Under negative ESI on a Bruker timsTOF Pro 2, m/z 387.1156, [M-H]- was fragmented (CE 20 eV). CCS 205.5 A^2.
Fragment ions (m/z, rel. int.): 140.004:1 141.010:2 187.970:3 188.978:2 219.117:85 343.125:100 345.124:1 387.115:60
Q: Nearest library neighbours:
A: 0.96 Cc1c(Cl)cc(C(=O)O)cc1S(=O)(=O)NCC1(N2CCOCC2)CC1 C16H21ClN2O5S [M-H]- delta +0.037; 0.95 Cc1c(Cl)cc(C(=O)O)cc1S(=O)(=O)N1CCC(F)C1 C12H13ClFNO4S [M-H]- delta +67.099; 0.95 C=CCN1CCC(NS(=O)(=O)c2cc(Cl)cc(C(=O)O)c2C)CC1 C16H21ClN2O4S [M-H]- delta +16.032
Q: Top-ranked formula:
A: C17H25ClN2O4S
Q: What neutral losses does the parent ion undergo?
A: CO2 (carbon dioxide) to 343.125
Q: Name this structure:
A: 5-chloro-2-methyl-3-{[(1,3,3-trimethylpiperidin-2-yl)methyl]sulfamoyl}benzoic acid
Q: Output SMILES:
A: Cc1c(C(=O)O)cc(Cl)cc1S(=O)(=O)NCC1N(C)CCCC1(C)C
